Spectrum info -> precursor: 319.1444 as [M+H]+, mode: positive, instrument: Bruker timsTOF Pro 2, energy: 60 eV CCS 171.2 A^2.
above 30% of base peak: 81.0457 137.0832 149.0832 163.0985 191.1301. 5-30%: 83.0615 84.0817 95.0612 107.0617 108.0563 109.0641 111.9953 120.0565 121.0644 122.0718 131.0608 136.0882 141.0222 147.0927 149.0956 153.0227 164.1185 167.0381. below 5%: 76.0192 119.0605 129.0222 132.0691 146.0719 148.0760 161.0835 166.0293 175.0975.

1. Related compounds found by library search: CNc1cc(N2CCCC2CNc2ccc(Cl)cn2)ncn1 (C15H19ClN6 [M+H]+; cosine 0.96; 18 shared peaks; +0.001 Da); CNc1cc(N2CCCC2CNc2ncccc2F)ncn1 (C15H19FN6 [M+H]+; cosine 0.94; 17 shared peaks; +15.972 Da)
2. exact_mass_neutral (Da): 318.1360
3. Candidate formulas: C8H21F2N6O3P (-3.0 ppm), C9H21ClF2N6O2 (-3.6 ppm), C15H19ClN6 (+3.6 ppm), C14H20F2N2O4 (-6.3 ppm), C18H17F3N2 (+8.6 ppm); 45 CHNOPSFCl formulas within 10 ppm
4. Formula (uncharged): C15H19ClN6
5. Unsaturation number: 9
6. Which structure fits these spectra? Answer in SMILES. CNc1cc(N2CCCC2CNc2ncccc2Cl)ncn1
